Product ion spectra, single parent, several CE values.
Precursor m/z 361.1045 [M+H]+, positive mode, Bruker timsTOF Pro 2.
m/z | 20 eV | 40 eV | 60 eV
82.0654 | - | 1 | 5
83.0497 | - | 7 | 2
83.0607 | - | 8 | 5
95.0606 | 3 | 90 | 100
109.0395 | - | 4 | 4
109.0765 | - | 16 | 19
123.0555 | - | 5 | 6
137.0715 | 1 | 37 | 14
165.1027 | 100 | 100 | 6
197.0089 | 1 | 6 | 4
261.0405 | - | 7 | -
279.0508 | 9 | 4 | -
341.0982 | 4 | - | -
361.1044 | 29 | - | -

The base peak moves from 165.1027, C9H13N2O+, at the lowest energy to 95.0606, C5H7N2+, at the highest.
Identify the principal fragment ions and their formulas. 165.1027 C9H13N2O+, 137.0715 C7H9N2O+, 109.0765 C6H9N2+, 95.0606 C5H7N2+. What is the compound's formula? C15H16ClF3N4O. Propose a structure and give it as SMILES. Cn1cc(C2OCCCC2Nc2ncc(C(F)(F)F)cc2Cl)cn1.
